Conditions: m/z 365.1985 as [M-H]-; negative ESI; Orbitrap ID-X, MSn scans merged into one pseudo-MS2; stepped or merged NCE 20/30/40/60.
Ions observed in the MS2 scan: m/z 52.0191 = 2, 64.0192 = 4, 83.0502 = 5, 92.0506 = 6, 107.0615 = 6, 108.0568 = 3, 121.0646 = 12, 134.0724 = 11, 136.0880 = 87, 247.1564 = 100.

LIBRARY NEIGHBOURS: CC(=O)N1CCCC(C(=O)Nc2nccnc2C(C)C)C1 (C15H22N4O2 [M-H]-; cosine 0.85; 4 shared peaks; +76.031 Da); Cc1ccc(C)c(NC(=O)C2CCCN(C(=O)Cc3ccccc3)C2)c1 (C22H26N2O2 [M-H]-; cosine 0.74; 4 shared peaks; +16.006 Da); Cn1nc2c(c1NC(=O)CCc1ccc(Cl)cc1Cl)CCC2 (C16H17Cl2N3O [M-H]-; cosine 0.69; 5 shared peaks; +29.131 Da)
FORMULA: C21H26N4O2
FRAGMENTS: 247.1564 C13H19N4O-; 136.0880 C7H10N3-; 134.0724 C7H8N3-; 121.0646 C6H7N3-; 107.0615 C6H7N2-
SMILES: c1ccccc1CC(=O)N1CCCC(C(=O)Nc2c3c(nn2C)CCC3)C1
